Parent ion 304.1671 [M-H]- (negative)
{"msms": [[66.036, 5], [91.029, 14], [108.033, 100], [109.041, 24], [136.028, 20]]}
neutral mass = 305.1739
candidate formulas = C9H23N9OS (-0.8 ppm), C16H23N3O3 (+1.4 ppm), C14H28NO4P (-4.0 ppm), C10H24N7O2P (+4.8 ppm), C16H26ClF2N (+7.2 ppm); 15 CHNOPSFCl formulas within 10 ppm
formula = C16H23N3O3
fragments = 136.028 C6H4N2O2-; 109.041 C5H5N2O-; 108.033 C5H4N2O-; 91.029 C5H3N2-; 66.036 C4H4N-
groups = amide, alcohol, pyrrolidine
smiles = NC(=O)c1c[nH]c(C(=O)N2CCCC2C2CCCCC2O)c1
instrument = Bruker timsTOF Pro 2
collision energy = 60 eV
ccs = 184.1
